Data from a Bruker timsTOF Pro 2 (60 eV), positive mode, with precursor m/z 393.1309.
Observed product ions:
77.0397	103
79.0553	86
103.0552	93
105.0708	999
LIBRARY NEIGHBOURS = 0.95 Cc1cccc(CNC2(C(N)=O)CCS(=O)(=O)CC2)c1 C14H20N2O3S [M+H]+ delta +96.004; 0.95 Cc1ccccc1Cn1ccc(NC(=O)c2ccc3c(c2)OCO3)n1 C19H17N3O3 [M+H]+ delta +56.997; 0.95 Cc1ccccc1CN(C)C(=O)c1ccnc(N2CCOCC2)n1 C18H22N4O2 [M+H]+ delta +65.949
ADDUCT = [M+H]+
CANDIDATE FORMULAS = C19H24N2O3S2 (+2.0 ppm), C16H29Cl2F2O2P (-3.6 ppm), C16H26Cl2N4OS (+8.1 ppm), C17H26Cl2N2O4 (-8.5 ppm); 160 CHNOPSFCl formulas within 10 ppm
FORMULA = C19H24N2O3S2
GROUPS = amide; sulfonamide; benzene ring; piperidine; thiophene
SMILES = c1cccc(CN(C)C(=O)c2sccc2S(=O)(=O)N2CCCCC2)c1C
NAME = N-methyl-N-[(2-methylphenyl)methyl]-3-(piperidine-1-sulfonyl)thiophene-2-carboxamide
